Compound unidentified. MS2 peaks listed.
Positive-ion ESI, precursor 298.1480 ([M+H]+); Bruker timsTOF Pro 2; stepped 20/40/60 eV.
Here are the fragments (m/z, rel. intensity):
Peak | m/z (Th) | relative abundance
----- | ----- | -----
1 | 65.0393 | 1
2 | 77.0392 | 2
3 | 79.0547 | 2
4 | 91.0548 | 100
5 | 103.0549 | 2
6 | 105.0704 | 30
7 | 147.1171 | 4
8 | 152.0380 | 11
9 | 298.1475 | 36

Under [M+H]+, neutral M equals 298.1480 - 1.0073 = 297.1407 Da.
Of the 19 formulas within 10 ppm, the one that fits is C15H23NO3S (+2.9 ppm, RDBE 5).
Assign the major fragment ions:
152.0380 C4H10NO3S+, loss of C11H14
147.1171 C11H15+, loss of C4H9NO3S
105.0704 C8H9+, loss of C7H15NO3S
91.0548 C7H7+, loss of C8H17NO3S; benzyl/tropylium
Interpreted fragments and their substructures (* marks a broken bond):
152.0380 *NC1CS(=O)(=O)CC1O
147.1171 *CC(c1ccccc1)C(C)C
105.0704 *CC(*)c1ccccc1
91.0548 *C(*)c1ccccc1
All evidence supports C15H23NO3S with the connectivity CC(C)C(CNC1CS(=O)(=O)CC1O)c1ccccc1.
